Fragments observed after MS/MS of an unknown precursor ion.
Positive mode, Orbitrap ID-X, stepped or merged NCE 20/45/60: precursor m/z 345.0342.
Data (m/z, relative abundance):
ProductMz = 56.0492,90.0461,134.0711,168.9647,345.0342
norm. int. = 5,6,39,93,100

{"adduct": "[M+H]+", "formula": "C15H13BrN4O", "smiles": "Cc1cn2nc(C(=O)NCc3ccc(Br)cc3)ccc2n1"}
